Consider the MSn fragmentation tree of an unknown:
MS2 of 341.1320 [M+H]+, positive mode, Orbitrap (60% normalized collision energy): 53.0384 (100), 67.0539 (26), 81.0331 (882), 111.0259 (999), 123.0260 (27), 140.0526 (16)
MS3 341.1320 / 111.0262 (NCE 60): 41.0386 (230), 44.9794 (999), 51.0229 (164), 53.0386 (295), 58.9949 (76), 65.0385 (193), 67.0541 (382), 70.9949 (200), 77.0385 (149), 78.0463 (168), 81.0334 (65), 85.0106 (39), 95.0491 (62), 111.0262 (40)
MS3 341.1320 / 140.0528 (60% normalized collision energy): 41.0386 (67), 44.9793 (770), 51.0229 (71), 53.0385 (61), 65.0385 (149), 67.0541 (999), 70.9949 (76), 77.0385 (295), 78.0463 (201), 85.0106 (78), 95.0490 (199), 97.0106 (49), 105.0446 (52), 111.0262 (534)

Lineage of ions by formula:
C19H21N2O2S+, minus C13H14N2O2 gives C6H7S+
C19H21N2O2S+, minus C12H11NO2 gives C7H10NS+
FORMULA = C19H20N2O2S
SMILES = C(c1ccco1)N(CCc1cccs1)C(=O)Nc1ccccc1C
